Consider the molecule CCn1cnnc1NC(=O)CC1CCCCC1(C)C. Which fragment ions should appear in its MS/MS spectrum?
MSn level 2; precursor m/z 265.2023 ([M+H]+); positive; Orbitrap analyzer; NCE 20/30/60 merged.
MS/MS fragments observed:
55.0541 | 4 C4H7+
69.0696 | 21 C5H9+
83.0852 | 2 C6H11+
85.0506 | 30 C2H5N4+
111.1166 | 4 C8H15+
113.0819 | 100 C4H9N4+
153.1272 | 2 C10H17O+
265.2025 | 46 C14H25N4O+
